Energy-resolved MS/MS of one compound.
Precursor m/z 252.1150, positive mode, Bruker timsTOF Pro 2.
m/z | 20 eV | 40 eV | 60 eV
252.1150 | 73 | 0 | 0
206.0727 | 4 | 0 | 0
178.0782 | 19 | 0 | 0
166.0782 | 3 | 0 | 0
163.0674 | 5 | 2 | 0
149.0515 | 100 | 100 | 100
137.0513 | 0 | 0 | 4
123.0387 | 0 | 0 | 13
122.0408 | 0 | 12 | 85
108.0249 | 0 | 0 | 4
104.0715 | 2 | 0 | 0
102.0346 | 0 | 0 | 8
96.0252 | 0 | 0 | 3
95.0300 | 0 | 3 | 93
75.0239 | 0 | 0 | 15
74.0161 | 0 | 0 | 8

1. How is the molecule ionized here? [M+H]+
2. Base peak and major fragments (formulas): 178.0782 C9H9FN3+; 149.0515 C8H6FN2+
3. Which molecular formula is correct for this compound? C12H14FN3O2
4. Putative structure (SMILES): CCOCC(=O)NCc1nc2cc(F)ccc2[nH]1
5. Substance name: 2-ethoxy-N-[(5-fluoro-1H-1,3-benzodiazol-2-yl)methyl]acetamide
